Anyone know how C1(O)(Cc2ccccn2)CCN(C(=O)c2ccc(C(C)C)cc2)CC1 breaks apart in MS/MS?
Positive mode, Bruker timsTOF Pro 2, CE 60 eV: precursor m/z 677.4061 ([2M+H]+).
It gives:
         m/z    abundance          ion
      77.040           54        C6H5+
     131.075           33       C9H9N+
     146.097          208     C10H12N+
     147.081         1000     C10H11O+
     158.097          797     C11H12N+
     173.107           35    C11H13N2+
     175.123           69    C11H15N2+
     321.196          753   C21H25N2O+
     339.206           34  C21H27N2O2+
